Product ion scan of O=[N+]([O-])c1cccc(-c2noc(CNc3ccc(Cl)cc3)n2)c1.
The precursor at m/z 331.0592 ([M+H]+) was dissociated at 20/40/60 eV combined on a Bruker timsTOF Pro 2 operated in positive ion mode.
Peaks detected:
large (>30%): m/z 140.026,166.063,120.068
medium (5-30%): m/z 138.012,166.058,111.001,149.033,103.043,125.016,75.022,204.041,118.048
Collision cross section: 179.5
